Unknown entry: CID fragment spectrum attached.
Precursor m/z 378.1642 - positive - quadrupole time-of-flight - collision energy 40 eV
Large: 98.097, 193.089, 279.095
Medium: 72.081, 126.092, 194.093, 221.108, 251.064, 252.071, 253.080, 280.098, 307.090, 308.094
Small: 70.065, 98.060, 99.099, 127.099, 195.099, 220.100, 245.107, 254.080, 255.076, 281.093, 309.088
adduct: [M+H]+
formula: C22H23N3OS
smiles: CC(Sc1nc(-c2ccccc2)c(-c2ccccc2)[nH]1)C(=O)N1CCCC1
